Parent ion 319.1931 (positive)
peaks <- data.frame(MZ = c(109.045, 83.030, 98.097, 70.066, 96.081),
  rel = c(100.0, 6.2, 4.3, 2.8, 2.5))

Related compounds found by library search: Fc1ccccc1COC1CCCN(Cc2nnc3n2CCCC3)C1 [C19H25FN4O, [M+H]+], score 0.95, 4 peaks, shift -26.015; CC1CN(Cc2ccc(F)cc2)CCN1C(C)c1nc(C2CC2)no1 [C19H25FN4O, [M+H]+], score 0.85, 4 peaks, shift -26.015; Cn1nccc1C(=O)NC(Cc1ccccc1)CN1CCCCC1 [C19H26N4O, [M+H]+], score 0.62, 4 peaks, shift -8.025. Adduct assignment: [M+H]+. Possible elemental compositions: C17H23FN4O (+0.7 ppm), C17H31FS2 (+2.2 ppm), C10H20F2N10 (+5.6 ppm), C18H32Cl2 (-7.2 ppm), C19H26O4 (+8.5 ppm); 20 CHNOPSFCl formulas within 10 ppm. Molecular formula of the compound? C17H23FN4O. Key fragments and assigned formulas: 109.045 C7H6F+, 98.097 C6H12N+. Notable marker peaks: 109.045 = fluorobenzyl. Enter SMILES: Cc1nnc(CN2CCCC(OCc3ccccc3F)C2)n1C. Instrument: Bruker timsTOF Pro 2. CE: 60 eV. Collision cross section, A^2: 173.4.
